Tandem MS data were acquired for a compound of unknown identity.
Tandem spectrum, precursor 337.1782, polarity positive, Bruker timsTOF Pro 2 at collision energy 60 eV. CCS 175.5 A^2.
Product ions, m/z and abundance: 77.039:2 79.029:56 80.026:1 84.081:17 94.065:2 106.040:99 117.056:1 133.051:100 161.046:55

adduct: [M+H]+
neutral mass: 336.1699
precursor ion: C18H21N6O+
formula: C18H20N6O
rdbe: 12
groups: amide; aniline nitrogen; benzene ring; piperidine; pyrimidine
smiles: O=C(Cc1nc2ncccn2n1)N1CCC(Nc2ccccc2)CC1
name: 1-[4-(phenylamino)piperidin-1-yl]-2-{[1,2,4]triazolo[1,5-a]pyrimidin-2-yl}ethan-1-one
